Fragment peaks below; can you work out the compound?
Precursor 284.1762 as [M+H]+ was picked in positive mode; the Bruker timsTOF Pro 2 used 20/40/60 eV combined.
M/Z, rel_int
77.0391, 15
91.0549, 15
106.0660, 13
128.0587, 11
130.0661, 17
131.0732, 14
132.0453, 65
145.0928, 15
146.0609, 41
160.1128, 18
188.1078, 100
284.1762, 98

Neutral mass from [M+H]+: 284.1762 - 1.0073 = 283.1689 Da.
Got 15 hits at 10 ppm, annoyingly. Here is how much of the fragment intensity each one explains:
C17H21N3O +1.6 ppm, 92%
C7H19F2N9O +3.0 ppm, 79%
C10H18FN9 +7.1 ppm, 72%
C10H26N3O4P +10.0 ppm, 44%
Given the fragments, C17H21N3O is the most plausible formula (+1.6 ppm; RDBE 9).
The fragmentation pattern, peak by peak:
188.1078 C12H14NO+, loss of C5H8N2
160.1128 C11H14N+, loss of C6H8N2O
146.0609 C9H8NO+, loss of C8H14N2
132.0453 C8H6NO+, loss of C9H16N2
130.0661 C9H8N+, loss of C8H14N2O
91.0549 C7H7+, loss of C10H15N3O; benzyl/tropylium
77.0391 C6H5+, loss of C11H17N3O; phenyl
Substructure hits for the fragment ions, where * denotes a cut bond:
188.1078 *Cc1cccc(NC(=O)C2CC2C)c1
132.0453 *Cc1cccc(NC(*)=O)c1
91.0549 *Cc1cccc(*)c1
77.0391 *c1cccc(*)c1
Taken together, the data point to Cc1cc(C)n(Cc2cccc(NC(=O)C3CC3C)c2)n1 (C17H21N3O).
